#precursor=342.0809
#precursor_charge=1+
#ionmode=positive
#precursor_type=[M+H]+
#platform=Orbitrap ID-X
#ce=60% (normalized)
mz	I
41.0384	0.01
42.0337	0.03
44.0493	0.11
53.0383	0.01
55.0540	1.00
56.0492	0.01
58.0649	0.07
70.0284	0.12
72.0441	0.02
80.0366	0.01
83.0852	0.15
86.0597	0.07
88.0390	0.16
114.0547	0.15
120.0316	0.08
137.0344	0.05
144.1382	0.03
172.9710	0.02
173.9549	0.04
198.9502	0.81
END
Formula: C14H20BrN3O2
Groups: urea, pyridine, morpholine, aryl bromide
Smiles: CC(C)CC1COCCN1C(=O)Nc1ccncc1Br
